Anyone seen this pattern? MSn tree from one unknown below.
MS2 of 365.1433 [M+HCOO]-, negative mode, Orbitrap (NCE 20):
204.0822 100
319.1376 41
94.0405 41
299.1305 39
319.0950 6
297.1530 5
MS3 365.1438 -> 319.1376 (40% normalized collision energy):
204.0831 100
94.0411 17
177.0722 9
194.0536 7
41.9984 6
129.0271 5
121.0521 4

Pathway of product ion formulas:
C17H19F2N4O3- -(CH2O2)-> C16H17F2N4O-
Q: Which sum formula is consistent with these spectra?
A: C16H18F2N4O
Q: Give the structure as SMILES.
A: CC(NC(=O)C1(c2ccc(F)cc2F)CCCC1)c1ncn[nH]1
